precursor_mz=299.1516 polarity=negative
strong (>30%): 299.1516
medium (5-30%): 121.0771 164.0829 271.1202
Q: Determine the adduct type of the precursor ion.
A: [M-H]-
Q: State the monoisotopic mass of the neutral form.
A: 300.1586
Q: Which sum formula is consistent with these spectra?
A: C16H20N4O2
Q: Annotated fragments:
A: 271.1202 C14H15N4O2-, 164.0829 C8H10N3O-, 121.0771 C7H9N2-
Q: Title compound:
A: N-[(2-ETHOXYPYRIDIN-3-YL)METHYL]-4,5,6,7-TETRAHYDRO-1H-INDAZOLE-3-CARBOXAMIDE
Q: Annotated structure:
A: c12c(C(=O)NCc3cccnc3OCC)n[nH]c1CCCC2
Q: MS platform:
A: Orbitrap ID-X
Q: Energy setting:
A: NCE 20
